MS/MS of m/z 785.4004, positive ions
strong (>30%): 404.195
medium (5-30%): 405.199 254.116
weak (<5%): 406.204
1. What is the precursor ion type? [2M+Na]+
2. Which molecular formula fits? C22H27N3O3
3. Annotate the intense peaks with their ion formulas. 404.195 C22H27N3NaO3+; 254.116 C14H17NNaO2+
4. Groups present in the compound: amide, benzene ring
5. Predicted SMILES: CC(=O)Nc1ccc(NC(=O)C(C)NC(=O)c2ccc(C(C)(C)C)cc2)cc1
6. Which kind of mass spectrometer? Bruker timsTOF Pro 2
7. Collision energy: 60 eV
8. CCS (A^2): 284.5
